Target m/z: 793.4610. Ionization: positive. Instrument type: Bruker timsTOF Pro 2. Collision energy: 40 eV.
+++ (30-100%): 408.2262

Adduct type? [2M+Na]+. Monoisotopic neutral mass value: 385.2365. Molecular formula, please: C22H31N3O3.
